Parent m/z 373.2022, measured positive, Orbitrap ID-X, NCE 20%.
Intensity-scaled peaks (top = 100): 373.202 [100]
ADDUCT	[M+H]+
NEUTRAL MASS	372.1950
FORMULA	C23H24N4O
